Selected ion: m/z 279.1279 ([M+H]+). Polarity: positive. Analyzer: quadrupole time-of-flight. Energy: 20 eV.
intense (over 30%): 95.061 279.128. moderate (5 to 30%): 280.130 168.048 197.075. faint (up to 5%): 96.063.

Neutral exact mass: 278.1201. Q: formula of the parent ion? C13H19N4OS+. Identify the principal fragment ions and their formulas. 197.075 C9H13N2OS+, 168.048 C8H10NOS+, 95.061 C5H7N2+. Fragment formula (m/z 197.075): C9H13N2OS+. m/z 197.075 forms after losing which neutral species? C4H6N2. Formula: C13H18N4OS. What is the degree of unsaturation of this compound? 7. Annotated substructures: amide, pyrazole, thiazole. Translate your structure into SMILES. Cn1nccc1CNC(=O)c1csc(C(C)(C)C)n1.
